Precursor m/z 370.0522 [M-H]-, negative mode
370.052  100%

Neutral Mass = 371.0594
Formula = C16H18ClNO5S
Instrument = Orbitrap ID-X
Collision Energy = NCE 20%
